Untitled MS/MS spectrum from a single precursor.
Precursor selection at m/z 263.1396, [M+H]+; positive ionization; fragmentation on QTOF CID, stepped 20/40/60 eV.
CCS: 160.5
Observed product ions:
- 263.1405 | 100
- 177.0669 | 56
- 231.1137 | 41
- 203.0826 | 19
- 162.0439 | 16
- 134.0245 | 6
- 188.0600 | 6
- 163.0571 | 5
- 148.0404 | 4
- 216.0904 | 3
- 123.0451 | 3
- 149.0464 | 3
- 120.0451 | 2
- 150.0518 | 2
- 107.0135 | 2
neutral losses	CH4O (methanol) to 231.1137
formula	C14H18N2O3
smiles	COc1ccc2oc(N3CCC(OC)CC3)nc2c1
